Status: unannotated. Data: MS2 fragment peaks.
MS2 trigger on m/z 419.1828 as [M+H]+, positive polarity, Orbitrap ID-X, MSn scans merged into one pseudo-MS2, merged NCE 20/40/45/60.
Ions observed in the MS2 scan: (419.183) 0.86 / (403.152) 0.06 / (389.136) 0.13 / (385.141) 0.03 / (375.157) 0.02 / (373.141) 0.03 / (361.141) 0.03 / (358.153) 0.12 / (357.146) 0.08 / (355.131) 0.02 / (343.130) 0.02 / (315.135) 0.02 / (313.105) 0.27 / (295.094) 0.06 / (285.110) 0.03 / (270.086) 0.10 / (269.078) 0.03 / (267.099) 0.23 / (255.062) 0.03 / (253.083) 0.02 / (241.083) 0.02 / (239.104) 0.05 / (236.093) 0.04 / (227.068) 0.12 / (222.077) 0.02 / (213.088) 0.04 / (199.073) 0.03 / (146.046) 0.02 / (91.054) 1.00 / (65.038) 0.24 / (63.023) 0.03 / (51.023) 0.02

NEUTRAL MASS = 418.1753
FORMULA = C22H22N6O3
SMILES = c1cccc(CNc2nc(Nc3cc(OC)c(OC)c(OC)c3)nc3nccnc23)c1
